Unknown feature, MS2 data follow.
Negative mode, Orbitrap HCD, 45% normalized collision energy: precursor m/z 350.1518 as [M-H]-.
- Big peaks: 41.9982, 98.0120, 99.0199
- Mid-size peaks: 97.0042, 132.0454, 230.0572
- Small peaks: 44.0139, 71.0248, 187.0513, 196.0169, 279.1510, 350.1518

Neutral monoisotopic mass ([M-H]-): 350.1518 + 1.0073 = 351.1591 Da
Only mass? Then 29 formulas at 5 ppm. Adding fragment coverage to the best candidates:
C17H22FN3O4 -1.0 ppm, 100%
C20H21N3O3 +2.2 ppm, 100%
C10H22FN9O2S -3.0 ppm, 99%
C11H26N7O2PS -4.4 ppm, 98%
Candidate C20H21N3O3 preferred (+2.2 ppm, RDBE 12); candidates such as C17H22FN3O4 achieve the same coverage only with more heteroatom kinds.
Fragment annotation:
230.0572 C11H8N3O3-, loss of C9H12
187.0513 C10H7N2O2-, loss of C10H13NO
132.0454 C8H6NO-, loss of C12H14N2O2
99.0199 C3H3N2O2-, loss of C17H17NO
98.0120 C3H2N2O2-, loss of C17H18NO
97.0042 C3HN2O2-, loss of C17H19NO
41.9982 CNO-, loss of C19H20N2O2; cyanate
Substructures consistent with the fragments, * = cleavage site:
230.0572 *C(=O)Nc1ccc(CC2NC(=O)NC2=O)cc1
187.0513 *c1ccc(CC2NC(=O)NC2=O)cc1
132.0454 *Cc1ccc(NC(*)=O)cc1
99.0199 *C1NC(=O)NC1=O
Confirmed: CC(C)(C(=O)Nc1ccc(CC2NC(=O)NC2=O)cc1)c1ccccc1 (C20H21N3O3).
